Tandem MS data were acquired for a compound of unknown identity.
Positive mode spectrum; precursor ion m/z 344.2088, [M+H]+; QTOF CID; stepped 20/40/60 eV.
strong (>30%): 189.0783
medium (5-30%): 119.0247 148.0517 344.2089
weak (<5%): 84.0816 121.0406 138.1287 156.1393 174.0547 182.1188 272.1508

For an [M+H]+ ion, the uncharged species has mass 344.2088 - 1.0073 = 343.2015 Da.
Mass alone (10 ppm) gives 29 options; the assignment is C18H25N5O2, error +2.0 ppm, RDBE 9.
Fragment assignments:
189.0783 C9H9N4O+, loss of C9H17NO
156.1393 C9H18NO+, loss of C9H8N4O
138.1287 C9H16N+, loss of C9H10N4O2
84.0816 C5H10N+, loss of C13H16N4O2; tetrahydropyridinium (piperidine type)
Structural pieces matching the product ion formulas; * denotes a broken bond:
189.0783 *C(=O)Nc1cnc2c(c1)c(C)nn2C
156.1393 *N1CCC(OC2CCC2)CC1
84.0816 *C1CCN(*)CC1
Record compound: 4-cyclobutoxy-N-{1,3-dimethyl-1H-pyrazolo[3,4-b]pyridin-5-yl}piperidine-1-carboxamide [C18H25N5O2] Cc1nn(C)c2ncc(NC(=O)N3CCC(OC4CCC4)CC3)cc12
